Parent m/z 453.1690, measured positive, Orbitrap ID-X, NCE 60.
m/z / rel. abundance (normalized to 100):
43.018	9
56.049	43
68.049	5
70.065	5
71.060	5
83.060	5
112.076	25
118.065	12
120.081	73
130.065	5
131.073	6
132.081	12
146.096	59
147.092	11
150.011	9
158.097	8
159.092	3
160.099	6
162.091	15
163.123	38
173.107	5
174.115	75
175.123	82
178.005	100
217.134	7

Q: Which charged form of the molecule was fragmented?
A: [M+H]+
Q: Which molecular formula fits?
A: C24H25ClN4O3
Q: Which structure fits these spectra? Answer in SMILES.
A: CC(=O)N1CCN(c2ccccc2CNC(=O)c2c(-c3ccccc3Cl)noc2C)CC1
